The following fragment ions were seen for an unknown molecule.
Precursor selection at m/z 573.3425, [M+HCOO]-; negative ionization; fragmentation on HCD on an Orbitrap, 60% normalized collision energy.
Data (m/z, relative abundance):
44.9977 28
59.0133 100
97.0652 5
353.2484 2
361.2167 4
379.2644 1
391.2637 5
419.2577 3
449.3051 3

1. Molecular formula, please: C32H48O6
2. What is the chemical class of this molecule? Lipids and lipid-like molecules / Prenol lipids
3. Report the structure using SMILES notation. CC(=O)OC(CC(C)C1=C2CC(O)C3C4(C)CCC(=O)C(C)(C)C4CCC3(C)C2(C)CC1=O)C1OC1(C)C
4. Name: Alisol C monoacetate
